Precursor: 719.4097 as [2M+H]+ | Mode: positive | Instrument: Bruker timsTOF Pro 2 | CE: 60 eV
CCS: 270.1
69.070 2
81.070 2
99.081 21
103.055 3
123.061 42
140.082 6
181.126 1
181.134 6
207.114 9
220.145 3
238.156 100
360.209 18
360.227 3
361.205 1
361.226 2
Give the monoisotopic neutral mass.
359.2009
Formula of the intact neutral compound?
C20H26FN3O2
For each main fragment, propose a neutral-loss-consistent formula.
140.082 C6H10N3O+; 99.081 C6H11O+
Which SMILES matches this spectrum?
Cc1c(C(=O)N(C)C(C)c2ccccc2F)cnn1CC1CCOCC1
